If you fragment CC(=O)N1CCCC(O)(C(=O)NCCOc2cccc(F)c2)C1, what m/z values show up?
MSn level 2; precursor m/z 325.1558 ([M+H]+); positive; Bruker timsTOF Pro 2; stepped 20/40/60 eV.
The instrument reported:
325.156 373
283.145 999
265.135 204
213.124 40
156.083 77
153.103 34
152.071 30
142.087 56
110.061 133
100.076 289
84.081 175
82.066 38
CCS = 170.8
